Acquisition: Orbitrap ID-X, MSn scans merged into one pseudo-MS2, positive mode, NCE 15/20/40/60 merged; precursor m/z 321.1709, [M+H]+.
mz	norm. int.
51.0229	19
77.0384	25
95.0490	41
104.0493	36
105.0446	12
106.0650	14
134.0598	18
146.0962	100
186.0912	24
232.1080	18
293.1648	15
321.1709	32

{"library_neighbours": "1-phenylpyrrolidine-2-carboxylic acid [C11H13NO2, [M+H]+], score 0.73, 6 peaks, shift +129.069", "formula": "C19H20N4O", "fragments": "134.0598 C8H8NO+; 106.0650 C7H8N+; 104.0493 C7H6N+; 77.0384 C6H5+", "groups": "amide, benzene ring", "name": "N-methyl-N,1-diphenyl-5-propyl-1H-1,2,3-triazole-4-carboxamide", "smiles": "CCCc1c(C(=O)N(C)c2ccccc2)nnn1-c1ccccc1"}
